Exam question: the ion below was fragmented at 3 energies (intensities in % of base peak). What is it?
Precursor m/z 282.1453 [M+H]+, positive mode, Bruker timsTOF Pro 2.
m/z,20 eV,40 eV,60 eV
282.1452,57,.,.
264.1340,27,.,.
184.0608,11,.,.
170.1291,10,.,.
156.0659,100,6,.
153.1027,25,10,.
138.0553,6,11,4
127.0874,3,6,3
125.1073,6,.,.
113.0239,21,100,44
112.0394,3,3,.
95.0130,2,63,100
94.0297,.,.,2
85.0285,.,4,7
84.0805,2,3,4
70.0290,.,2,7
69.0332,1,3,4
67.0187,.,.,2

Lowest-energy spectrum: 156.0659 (C7H10NO3+) on top. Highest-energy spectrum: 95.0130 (C5H3O2+) on top.
Question: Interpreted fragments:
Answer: 264.1340 C13H18N3O3+; 170.1291 C8H16N3O+; 156.0659 C7H10NO3+; 153.1027 C8H13N2O+; 138.0553 C7H8NO2+; 113.0239 C5H5O3+; 95.0130 C5H3O2+
Question: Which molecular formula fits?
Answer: C13H19N3O4
Question: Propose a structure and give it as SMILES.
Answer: CC(NC(=O)C1(C(=O)O)CC1)c1nc(C(C)(C)C)no1
Question: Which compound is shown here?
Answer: 1-{[1-(3-tert-butyl-1,2,4-oxadiazol-5-yl)ethyl]carbamoyl}cyclopropane-1-carboxylic acid
